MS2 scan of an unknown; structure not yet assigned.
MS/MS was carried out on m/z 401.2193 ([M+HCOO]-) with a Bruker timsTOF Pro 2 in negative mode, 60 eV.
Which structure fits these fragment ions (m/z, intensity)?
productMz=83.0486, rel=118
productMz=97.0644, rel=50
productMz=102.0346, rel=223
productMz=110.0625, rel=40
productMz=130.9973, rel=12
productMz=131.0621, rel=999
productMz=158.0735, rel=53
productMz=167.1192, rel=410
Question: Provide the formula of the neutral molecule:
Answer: C20H28N4O2
Question: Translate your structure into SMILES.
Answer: CCC(=O)N1CCCC(C(=O)NC(C)(C)c2nc3ccccc3n2C)C1
Question: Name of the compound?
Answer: N-[2-(1-methyl-1H-1,3-benzodiazol-2-yl)propan-2-yl]-1-propanoylpiperidine-3-carboxamide
